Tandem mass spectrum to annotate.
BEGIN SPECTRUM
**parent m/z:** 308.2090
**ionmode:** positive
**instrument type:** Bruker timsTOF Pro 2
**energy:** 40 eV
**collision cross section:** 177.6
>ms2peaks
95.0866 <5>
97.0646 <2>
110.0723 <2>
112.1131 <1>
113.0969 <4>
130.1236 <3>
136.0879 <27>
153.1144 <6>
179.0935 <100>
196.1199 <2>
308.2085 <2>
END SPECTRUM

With [M+H]+ as the ion type, we get M = 308.2090 - 1.0073 = 307.2017.
9 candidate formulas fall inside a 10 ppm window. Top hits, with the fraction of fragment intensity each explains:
C12H26FN5O3 -0.8 ppm, 100%
C13H30N3O3P -2.5 ppm, 100%
C15H25N5O2 +2.9 ppm, 100%
C10H26ClN9 +5.7 ppm, 90%
Tied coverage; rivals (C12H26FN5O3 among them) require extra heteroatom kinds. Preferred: C15H25N5O2, +2.9 ppm, RDBE 6.
Here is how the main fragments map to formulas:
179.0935 C8H11N4O+, loss of C7H15NO
153.1144 C7H13N4+, loss of C8H13NO2
136.0879 C7H10N3+, loss of C8H16N2O2
130.1236 C7H16NO+, loss of C8H10N4O
113.0969 C7H13O+, loss of C8H13N5O
95.0866 C7H11+, loss of C8H15N5O2
Each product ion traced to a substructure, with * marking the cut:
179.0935 *C(=O)NC1CCc2nc(C)nn2C1
153.1144 *NC1CCc2nc(C)nn2C1
136.0879 *C1CCc2nc(C)nn2C1
130.1236 *NCC1CC(C)(C)CO1
Result: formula C15H25N5O2, SMILES Cc1nc2n(n1)CC(NC(=O)NCC1CC(C)(C)CO1)CC2
Stereo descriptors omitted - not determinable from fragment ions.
